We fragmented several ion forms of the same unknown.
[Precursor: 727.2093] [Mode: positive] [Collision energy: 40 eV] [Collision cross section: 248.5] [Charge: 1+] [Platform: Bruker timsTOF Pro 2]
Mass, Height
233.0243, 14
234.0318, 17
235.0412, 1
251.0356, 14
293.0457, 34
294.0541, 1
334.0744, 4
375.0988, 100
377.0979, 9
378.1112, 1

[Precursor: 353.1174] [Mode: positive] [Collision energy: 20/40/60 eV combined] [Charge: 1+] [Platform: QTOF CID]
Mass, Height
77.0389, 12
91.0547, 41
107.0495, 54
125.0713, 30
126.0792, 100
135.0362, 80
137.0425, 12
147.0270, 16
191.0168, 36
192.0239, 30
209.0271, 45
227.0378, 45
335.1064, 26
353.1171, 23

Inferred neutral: 352.1100 from 727.2093 as [2M+Na]+; 352.1101 from 353.1174 as [M+H]+
- Elemental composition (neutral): C16H20N2O5S
- Main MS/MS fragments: from the [2M+Na]+ precursor, 375.0988 C16H20N2NaO5S+; 334.0744 C16H16NO5S+; 233.0243 C10H10NaO3S+
- SMILES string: Cc1noc(C)c1N(C)S(=O)(=O)c1cc(C(=O)O)ccc1C(C)C
- Title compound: 3-[(3,5-dimethyl-1,2-oxazol-4-yl)(methyl)sulfamoyl]-4-(propan-2-yl)benzoic acid
